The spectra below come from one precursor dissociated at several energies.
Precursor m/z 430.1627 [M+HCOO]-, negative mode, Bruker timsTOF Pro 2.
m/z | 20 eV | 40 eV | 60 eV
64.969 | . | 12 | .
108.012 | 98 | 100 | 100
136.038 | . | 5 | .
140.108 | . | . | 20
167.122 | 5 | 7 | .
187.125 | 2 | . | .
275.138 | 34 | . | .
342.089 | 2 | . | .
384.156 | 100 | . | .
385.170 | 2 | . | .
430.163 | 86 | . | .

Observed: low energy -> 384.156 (C15H25F3N3O3S-) base peak; high energy -> 108.012 (C2H6NO2S-) base peak.
formula: C15H26F3N3O3S
smiles: CN(C)S(=O)(=O)C1CN(C(=O)NCC2CC(C)(C)C2)CC1C(F)(F)F
